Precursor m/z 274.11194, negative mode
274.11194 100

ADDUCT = [M-H]-
CANDIDATE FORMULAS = C12H21NO4S (+0.3 ppm), C15H18ClN3 (+1.1 ppm), C13H14FN5O (+3.6 ppm), C9H19F2NO6 (+4.3 ppm), C7H16F3N5O3 (-4.8 ppm); 9 CHNOPSFCl formulas within 5 ppm
FORMULA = C12H21NO4S
INSTRUMENT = Orbitrap ID-X
COLLISION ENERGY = 20% (normalized)
